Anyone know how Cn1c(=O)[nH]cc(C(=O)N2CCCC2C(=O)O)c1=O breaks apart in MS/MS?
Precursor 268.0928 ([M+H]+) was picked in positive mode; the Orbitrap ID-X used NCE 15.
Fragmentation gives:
70.0650 46 C4H8N+
116.0704 100 C5H10NO2+
171.0399 5
222.0872 56 C10H12N3O3+
250.0821 11 C11H12N3O4+
268.0925 29 C11H14N3O5+
